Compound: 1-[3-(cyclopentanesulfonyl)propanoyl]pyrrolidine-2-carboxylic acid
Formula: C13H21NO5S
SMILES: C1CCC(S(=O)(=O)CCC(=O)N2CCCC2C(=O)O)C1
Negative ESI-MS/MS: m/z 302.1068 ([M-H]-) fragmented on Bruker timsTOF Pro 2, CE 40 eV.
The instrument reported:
#MZ,Rel. Int.
63.9645,0.25
114.0552,0.02
122.0610,0.16
124.0762,0.16
133.0328,1.00
168.0670,0.19
